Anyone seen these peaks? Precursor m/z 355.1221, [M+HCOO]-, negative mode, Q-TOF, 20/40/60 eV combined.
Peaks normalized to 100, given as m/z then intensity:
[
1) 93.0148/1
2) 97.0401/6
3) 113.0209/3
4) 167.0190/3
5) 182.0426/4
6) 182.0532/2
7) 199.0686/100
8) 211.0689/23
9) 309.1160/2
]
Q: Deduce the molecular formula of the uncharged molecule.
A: C14H16F2N4O2
Q: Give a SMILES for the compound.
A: CC(NC(=O)NCCc1nc(C)no1)c1ccc(F)c(F)c1
